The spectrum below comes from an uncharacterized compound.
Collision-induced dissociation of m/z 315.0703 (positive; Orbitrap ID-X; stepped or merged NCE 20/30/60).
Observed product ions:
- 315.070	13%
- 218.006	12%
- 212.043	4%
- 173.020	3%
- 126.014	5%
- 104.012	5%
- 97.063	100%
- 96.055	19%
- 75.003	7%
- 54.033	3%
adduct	[M+H]+
formula	C12H9F3N4O3
smiles	c1([N+](=O)[O-])cc(C(F)(F)F)ccc1C(=O)Nc1ccn(C)n1
